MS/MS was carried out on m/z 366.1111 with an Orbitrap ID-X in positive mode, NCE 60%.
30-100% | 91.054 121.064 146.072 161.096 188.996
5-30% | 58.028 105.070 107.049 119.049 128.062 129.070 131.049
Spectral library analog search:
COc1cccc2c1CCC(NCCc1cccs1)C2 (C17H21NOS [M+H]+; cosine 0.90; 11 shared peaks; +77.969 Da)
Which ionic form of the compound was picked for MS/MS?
[M+H]+
Candidate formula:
C16H19N3O5S
Which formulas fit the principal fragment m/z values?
161.096 C11H13O+, 121.064 C8H9O+, 91.054 C7H7+
Do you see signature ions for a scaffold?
91.054 = benzyl/tropylium
Unsaturation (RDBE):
9
Output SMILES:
COc1cccc(C2CCCN2S(=O)(=O)c2cnn(CC(=O)O)c2)c1
